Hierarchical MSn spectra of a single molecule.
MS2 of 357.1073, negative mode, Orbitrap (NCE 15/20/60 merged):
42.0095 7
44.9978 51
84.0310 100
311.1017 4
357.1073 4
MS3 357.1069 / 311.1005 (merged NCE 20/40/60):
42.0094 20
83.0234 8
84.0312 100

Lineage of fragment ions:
C13H18ClN6O4-, minus CH2O2 gives C12H16ClN6O2-
adduct	[M+HCOO]-
formula	C12H17ClN6O2
smiles	CCOc1cc(CNn2nnnc2N)cc(Cl)c1OCC
